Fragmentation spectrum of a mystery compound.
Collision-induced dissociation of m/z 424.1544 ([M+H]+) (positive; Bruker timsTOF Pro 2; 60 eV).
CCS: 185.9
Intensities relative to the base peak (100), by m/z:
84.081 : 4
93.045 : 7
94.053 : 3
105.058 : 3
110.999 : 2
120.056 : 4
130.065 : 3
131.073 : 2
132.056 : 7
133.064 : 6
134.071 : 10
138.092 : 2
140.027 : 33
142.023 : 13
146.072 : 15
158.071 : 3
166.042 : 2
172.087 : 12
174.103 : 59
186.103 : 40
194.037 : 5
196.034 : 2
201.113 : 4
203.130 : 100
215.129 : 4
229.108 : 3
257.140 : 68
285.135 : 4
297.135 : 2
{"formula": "C22H22ClN5O2", "smiles": "O=C(C1CC(=O)N(c2cccc(Cl)c2)C1)N1CCCC(c2nnc3ccccn23)C1"}
